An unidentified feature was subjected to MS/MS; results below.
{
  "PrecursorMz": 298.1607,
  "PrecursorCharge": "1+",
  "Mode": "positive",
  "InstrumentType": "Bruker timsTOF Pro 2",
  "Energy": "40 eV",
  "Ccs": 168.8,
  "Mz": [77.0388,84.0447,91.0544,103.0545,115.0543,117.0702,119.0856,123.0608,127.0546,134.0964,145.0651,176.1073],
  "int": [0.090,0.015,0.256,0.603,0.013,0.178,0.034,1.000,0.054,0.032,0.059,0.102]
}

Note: [M+H-NH3]+ assumed; M = 298.1607 + 16.0193 = 314.1800 Da.
22 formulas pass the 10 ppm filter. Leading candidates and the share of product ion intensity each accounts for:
C19H23FN2O +1.7 ppm, 100%
C16H24F2N2O2 -1.9 ppm, 98%
C12H20F2N8 +6.6 ppm, 100%
Coverage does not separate C19H23FN2O from C12H20F2N8; the formula is C19H23FN2O (+1.7 ppm, RDBE 9).
MS2 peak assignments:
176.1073 C11H14NO+, loss of C8H7F
145.0651 C10H9O+, loss of C9H12FN
123.0608 C8H8F+, loss of C11H13NO
117.0702 C9H9+, loss of C10H12FNO
103.0545 C8H7+, loss of C11H14FNO
91.0544 C7H7+, loss of C12H14FNO; benzyl/tropylium
77.0388 C6H5+, loss of C13H16FNO; phenyl
Final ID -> CC(c1ccccc1F)N(C)C(=O)CCC(N)c1ccccc1 | C19H23FN2O
